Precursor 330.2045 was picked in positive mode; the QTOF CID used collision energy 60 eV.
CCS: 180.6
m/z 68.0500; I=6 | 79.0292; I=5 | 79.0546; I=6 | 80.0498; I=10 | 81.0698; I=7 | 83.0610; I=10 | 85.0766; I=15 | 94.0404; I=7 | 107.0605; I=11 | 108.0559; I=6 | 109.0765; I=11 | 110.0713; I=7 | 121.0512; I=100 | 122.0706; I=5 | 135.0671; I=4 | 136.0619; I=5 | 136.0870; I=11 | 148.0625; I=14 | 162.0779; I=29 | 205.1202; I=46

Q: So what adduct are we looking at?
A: [M+H]+
Q: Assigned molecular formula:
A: C16H23N7O
Q: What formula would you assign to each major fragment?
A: 205.1202 C9H13N6+, 162.0779 C7H8N5+, 148.0625 C6H6N5+, 136.0870 C7H10N3+, 121.0512 C5H5N4+, 109.0765 C6H9N2+, 107.0605 C6H7N2+, 85.0766 C4H9N2+
Q: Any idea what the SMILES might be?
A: O=C(NC1CCCCC1)N1CCN(c2ccc3nncn3n2)CC1
